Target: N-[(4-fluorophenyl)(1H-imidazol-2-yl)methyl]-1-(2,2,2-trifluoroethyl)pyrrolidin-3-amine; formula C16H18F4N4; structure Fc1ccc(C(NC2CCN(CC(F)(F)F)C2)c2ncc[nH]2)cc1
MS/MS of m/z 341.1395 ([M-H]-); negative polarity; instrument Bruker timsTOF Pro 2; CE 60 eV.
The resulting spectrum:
high (30-100%): 154.0531 [C10H6N2-]	135.0168. mid (5-30%): 293.0609	144.1339. low (0-5%): 316.0929.
Ion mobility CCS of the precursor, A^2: 198.0
